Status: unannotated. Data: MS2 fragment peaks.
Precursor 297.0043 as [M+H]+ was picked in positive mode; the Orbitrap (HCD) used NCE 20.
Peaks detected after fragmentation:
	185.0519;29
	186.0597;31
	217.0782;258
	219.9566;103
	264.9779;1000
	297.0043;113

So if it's [M+H]+, the molecule itself is 297.0043 - 1.0073 = 295.9970 Da.
The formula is C9H11BrF2N2O2 (-0.6 ppm, RDBE 4).
Main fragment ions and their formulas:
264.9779 C8H8BrF2N2O+, loss of methanol (CH4O)
219.9566 C7H5BrF2N+, loss of C2H7NO2
217.0782 C9H11F2N2O2+, loss of hydrogen bromide (BrH)
186.0597 C8H8F2N2O+, loss of CH4BrO
Annotated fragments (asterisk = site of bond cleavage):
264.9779 *C(=O)c1cc(Br)cn1CC(F)(F)CN
219.9566 *CC(F)(F)Cn1cc(Br)cc1*
217.0782 *c1cc(C(=O)OC)n(CC(F)(F)CN)c1
186.0597 *C(=O)c1cc(*)cn1CC(F)(F)CN
These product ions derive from COC(=O)c1cc(Br)cn1CC(F)(F)CN, molecular formula C9H11BrF2N2O2.
